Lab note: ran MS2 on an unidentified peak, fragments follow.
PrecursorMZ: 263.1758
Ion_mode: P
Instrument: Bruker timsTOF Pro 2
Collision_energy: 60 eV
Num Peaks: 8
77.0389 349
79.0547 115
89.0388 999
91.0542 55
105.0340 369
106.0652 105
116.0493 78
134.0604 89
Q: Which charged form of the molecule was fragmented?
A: [M+H]+
Q: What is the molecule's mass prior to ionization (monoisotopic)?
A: 262.1681
Q: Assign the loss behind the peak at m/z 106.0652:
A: C8H15NO2
Q: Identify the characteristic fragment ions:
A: 105.0340 = benzoyl; 91.0542 = benzyl/tropylium; 77.0389 = phenyl
Q: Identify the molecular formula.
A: C15H22N2O2
Q: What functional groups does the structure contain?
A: amide, alcohol, primary amine, benzene ring, piperidine
Q: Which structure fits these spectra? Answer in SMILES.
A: CC(O)C1CCN(C(=O)c2ccc(CN)cc2)CC1
